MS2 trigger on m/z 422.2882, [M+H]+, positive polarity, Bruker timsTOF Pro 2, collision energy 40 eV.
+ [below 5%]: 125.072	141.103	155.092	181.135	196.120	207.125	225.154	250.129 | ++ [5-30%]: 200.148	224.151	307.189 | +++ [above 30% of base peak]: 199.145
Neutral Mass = 421.2801
Formula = C20H35N7O3
Smiles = CC1CN(CCCNC(=O)N2CCC(N(C)Cc3cc(=O)[nH]c(N)n3)C2)CC(C)O1
